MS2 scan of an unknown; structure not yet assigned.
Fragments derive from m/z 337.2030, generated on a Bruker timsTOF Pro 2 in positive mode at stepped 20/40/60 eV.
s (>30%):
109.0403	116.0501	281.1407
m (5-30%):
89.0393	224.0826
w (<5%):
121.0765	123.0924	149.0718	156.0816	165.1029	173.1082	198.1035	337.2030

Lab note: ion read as [M+H]+, so M = 337.2030 - 1.0073 = 336.1957 Da.
10 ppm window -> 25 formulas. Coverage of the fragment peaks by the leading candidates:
C12H26ClFN8 +1.3 ppm, 78%
C20H24N4O +2.1 ppm, 100%
C10H22F2N10O +3.3 ppm, 81%
C13H21FN10 +6.7 ppm, 61%
Looks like C20H24N4O is the answer: fragments fit, +2.1 ppm, RDBE 11.
How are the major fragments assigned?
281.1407 C16H17N4O+, loss of butene (C4H8)
224.0826 C13H10N3O+, loss of C7H15N
173.1082 C11H13N2+, loss of C9H12N2O
116.0501 C8H6N+, loss of C12H19N3O
109.0403 C5H5N2O+, loss of C15H20N2
89.0393 C7H5+, loss of C13H20N4O
All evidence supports C20H24N4O with the connectivity C(=C)CN(Cc1cccc(C#N)c1)C(=O)c1cc(C)n(C(C)(C)C)n1.
